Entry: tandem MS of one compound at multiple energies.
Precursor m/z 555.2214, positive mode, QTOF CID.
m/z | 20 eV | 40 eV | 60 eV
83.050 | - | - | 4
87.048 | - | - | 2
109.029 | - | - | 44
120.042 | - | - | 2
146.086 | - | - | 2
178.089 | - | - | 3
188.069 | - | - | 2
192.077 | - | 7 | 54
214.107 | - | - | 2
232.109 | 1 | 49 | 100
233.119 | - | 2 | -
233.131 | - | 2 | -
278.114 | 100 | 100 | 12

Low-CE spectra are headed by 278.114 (C13H16N3O4+); high-CE spectra are headed by 232.109 (C12H14N3O2+).
Precursor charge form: [2M+H]+
Label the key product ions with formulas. 278.114 C13H16N3O4+; 232.109 C12H14N3O2+; 192.077 C9H10N3O2+; 109.029 C6H5O2+
So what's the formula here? C13H15N3O4
Compound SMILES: Cc1cc(C(=O)Nc2cnn(C(C)(C)C(=O)O)c2)co1
